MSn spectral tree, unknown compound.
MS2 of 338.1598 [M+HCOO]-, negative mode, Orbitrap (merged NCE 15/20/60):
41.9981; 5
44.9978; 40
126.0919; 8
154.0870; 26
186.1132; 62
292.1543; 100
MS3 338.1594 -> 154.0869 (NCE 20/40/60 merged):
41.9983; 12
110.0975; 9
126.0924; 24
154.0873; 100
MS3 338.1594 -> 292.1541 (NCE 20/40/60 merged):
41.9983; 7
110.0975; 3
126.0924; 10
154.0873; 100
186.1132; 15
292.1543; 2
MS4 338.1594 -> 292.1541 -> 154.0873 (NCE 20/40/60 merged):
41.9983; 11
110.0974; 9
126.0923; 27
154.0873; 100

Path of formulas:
C17H24NO6- -(C9H12O4)-> C8H12NO2-
C17H24NO6- -(CH2O2)-> C16H22NO4- -(C8H10O2)-> C8H12NO2-
1. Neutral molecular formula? C16H23NO4
2. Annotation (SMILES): CCCCCC(=O)NC(Cc1ccc(O)cc1)C(=O)OC
3. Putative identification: Defensamide
